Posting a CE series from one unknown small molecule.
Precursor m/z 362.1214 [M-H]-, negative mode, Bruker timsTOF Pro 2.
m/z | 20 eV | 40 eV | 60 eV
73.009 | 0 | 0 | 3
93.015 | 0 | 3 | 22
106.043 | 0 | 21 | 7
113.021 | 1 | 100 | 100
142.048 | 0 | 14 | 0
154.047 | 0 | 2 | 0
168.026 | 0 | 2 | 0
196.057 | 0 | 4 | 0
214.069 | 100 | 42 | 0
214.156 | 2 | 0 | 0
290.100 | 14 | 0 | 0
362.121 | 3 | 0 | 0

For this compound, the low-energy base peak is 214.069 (C10H10F2NO2-) and the high-energy base peak is 113.021 (C6H3F2-).
From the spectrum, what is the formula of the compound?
C19H19F2NO4
Identify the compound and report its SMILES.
C(=O)(Cc1ccc(OC)cc1)N(CCC(=O)O)Cc1ccc(F)c(F)c1
